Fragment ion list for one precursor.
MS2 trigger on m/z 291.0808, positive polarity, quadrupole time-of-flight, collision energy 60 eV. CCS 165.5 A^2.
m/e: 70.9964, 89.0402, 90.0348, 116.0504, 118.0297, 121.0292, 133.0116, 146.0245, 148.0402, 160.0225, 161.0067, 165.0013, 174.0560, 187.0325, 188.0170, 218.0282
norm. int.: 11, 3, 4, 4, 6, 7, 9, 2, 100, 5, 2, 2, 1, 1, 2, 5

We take [M+H]+, so the intact neutral weighs 291.0808 - 1.0073 = 290.0735 Da.
Got 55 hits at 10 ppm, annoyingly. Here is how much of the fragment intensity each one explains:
C11H15FN2O4S -0.5 ppm, 86%
C7H20ClN4O2PS +0.7 ppm, 82%
C6H16ClFN6O2S +2.5 ppm, 90%
C14H14N2O3S +3.5 ppm, 88%
Result: C14H14N2O3S (+3.5 ppm, RDBE 9). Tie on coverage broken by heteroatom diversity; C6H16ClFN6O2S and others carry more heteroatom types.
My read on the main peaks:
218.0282 C11H8NO2S+, loss of C3H7NO
160.0225 C9H6NS+, loss of C5H9NO3
121.0292 C7H5O2+, loss of C7H10N2OS
Annotation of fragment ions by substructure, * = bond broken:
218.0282 *Cc1csc(-c2ccc3c(c2)OCO3)n1
121.0292 *c1ccc2c(c1)OCO2
The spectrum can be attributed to 2-[2-(1,3-dioxaindan-5-yl)-1,3-thiazol-4-yl]-N-ethylacetamide, C14H14N2O3S, c1sc(-c2ccc3c(c2)OCO3)nc1CC(=O)NCC.
